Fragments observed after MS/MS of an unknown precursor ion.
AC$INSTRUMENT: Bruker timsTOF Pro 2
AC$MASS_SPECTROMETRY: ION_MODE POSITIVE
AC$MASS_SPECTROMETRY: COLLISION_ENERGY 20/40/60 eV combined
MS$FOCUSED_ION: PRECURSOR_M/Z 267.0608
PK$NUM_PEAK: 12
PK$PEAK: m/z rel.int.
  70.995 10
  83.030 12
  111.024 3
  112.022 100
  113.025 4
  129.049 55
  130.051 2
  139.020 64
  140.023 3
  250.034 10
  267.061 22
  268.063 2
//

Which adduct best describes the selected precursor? [M+H]+. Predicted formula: C12H11FN2O2S. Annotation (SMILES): Cc1nc(CNC(=O)c2c(O)cccc2F)cs1.
